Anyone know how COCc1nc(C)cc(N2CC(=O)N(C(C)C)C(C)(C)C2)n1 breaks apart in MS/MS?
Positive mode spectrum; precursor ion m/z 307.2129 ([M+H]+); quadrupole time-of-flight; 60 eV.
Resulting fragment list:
big peaks (> 30 %): 107.0606 [C6H7N2+]	108.0809 [C7H10N+]	135.0921 [C8H11N2+]	160.0872 [C9H10N3+]	173.0948	174.1027 [C10H12N3+]	176.1183 [C10H14N3+]	208.1451 [C11H18N3O+]
Ion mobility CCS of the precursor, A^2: 180.0
